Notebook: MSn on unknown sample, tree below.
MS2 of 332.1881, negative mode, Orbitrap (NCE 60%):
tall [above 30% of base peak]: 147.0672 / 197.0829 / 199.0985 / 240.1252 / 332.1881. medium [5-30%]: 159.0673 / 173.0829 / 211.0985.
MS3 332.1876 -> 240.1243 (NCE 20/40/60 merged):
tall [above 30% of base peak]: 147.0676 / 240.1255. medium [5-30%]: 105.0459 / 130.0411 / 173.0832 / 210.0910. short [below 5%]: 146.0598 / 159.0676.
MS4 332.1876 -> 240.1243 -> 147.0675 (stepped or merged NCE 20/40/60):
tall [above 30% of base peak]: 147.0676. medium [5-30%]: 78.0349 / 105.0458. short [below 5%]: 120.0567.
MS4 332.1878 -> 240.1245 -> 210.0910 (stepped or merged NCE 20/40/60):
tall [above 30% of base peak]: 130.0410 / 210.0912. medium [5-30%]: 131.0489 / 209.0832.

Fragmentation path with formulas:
C20H22N5- -(C7H8)-> C13H14N5- -(C6H7N)-> C7H7N4-
C20H22N5- -(C7H8)-> C13H14N5- -(CH4N)-> C12H10N4-
adduct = [M-H]-
formula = C20H23N5
smiles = c1(CN2CC3CN(c4ncnc5cc(C)[nH]c45)CC3C2)ccccc1
